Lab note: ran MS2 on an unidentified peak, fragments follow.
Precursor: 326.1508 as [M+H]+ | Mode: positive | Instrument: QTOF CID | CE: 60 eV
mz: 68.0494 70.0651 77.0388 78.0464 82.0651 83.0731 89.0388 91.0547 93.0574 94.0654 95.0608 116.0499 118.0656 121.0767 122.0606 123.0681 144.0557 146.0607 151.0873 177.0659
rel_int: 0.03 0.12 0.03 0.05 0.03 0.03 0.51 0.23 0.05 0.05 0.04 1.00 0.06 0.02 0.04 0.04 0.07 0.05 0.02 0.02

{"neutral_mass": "325.1426", "precursor_ion": "C18H20N3O3+", "fragments": "116.0499 C8H6N+, 91.0547 C7H7+, 89.0388 C7H5+", "diagnostic_ions": "91.0547 = benzyl/tropylium; 70.0651 = pyrrolinium (proline/pyrrolidine immonium)", "formula": "C18H19N3O3", "rdbe": "11", "groups": "amide, nitrile, benzene ring, pyrrolidine", "smiles": "Cc1cc(C2CCCN2C(=O)COc2ccc(CC#N)cc2)no1", "name": "2-(4-{2-[2-(5-methyl-1,2-oxazol-3-yl)pyrrolidin-1-yl]-2-oxoethoxy}phenyl)acetonitrile"}
